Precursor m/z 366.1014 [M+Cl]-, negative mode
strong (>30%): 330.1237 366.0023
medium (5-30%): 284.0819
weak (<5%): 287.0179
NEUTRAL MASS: 331.1321
FORMULA: C20H17N3O2
SMILES: CCOC(=O)Nc1cccc(-c2nccc3c2[nH]c2ccccc23)c1
INSTRUMENT: Orbitrap ID-X
COLLISION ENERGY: 20% (normalized)
